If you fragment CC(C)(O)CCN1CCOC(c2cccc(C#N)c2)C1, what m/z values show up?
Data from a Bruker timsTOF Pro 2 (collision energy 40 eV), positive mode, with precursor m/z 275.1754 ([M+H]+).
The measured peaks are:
Faint:
127.0546 128.0500
Moderate:
103.0549 116.0500 143.0612 154.0655 155.0615 156.0684 157.0759
Intense:
130.0656 171.0922 201.1026
